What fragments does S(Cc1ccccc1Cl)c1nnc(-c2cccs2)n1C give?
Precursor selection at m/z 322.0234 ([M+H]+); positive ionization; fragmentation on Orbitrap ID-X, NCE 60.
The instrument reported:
(89.0382 3%); (110.0056 2%); (124.0213 16%); (125.0149 100%); (195.9998 4%)
(197.0076 11%)
